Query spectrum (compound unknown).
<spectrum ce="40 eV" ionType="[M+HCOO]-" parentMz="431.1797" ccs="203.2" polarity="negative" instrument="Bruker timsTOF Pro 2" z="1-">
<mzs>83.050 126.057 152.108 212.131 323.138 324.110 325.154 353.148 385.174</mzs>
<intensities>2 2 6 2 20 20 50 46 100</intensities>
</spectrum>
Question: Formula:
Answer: C19H25F3N2O3
Question: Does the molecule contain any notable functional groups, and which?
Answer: amide, methoxy, aniline nitrogen, benzene ring, piperidine, trifluoromethyl
Question: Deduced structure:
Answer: COC1(C(=O)NC2CCN(c3cccc(C(F)(F)F)c3)CC2)CCOCC1
